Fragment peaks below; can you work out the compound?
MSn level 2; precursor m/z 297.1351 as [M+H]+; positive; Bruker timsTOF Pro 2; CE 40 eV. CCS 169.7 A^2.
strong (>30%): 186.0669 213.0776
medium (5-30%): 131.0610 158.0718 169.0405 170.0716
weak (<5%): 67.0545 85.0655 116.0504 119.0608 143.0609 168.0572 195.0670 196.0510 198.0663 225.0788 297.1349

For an [M+H]+ ion, the uncharged species has mass 297.1351 - 1.0073 = 296.1278 Da.
Candidates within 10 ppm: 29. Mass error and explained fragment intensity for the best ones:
C8H18ClFN8O +0.7 ppm, 87%
C16H16N4O2 +1.7 ppm, 100%
C8H20N6O4S +3.9 ppm, 94%
C11H17ClN8 +4.6 ppm, 89%
C9H13FN10O +6.9 ppm, 100%
Parsimony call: C16H16N4O2 (+1.7 ppm, RDBE 11) beats C9H13FN10O, which covers the fragments equally but needs more heteroatom kinds.
Key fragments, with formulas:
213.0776 C11H9N4O+, loss of C5H8O
196.0510 C11H6N3O+, loss of C5H11NO
186.0669 C10H8N3O+, loss of C6H9NO
85.0655 C5H9O+, loss of C11H8N4O
67.0545 C5H7+, loss of C11H10N4O2
Best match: 5-[(oxolan-2-yl)methyl]-1-phenyl-1H,4H,5H-pyrazolo[3,4-d]pyrimidin-4-one (C16H16N4O2), SMILES O=c1c2cnn(-c3ccccc3)c2ncn1CC1CCCO1
A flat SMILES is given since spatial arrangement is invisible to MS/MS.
